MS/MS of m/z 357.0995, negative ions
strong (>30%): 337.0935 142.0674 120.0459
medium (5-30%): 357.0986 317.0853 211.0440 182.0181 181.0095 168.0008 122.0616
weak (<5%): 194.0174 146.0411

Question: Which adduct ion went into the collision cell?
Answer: [M-H]-
Question: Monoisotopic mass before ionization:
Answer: 358.1060
Question: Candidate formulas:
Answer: C12H16ClFN8O2 (-0.3 ppm), C17H18ClF3N2O (+2.2 ppm), C13H19FN6OS2 (+6.1 ppm), C10H15ClF4N8 (+6.5 ppm); 106 CHNOPSFCl formulas within 10 ppm
Question: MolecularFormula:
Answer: C17H18ClF3N2O
Question: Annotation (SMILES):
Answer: O=C(NCCc1c[nH]c2cc(F)c(Cl)cc12)C1CCCC(F)(F)C1
Question: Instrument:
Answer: Bruker timsTOF Pro 2
Question: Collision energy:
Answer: 40 eV
Question: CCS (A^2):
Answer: 175.0
